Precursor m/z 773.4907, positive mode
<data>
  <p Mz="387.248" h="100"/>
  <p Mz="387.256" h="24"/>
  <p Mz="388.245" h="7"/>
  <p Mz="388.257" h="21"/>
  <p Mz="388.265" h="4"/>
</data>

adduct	[2M+H]+
formula	C20H30N6O2
instrument	Bruker timsTOF Pro 2
collision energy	20 eV
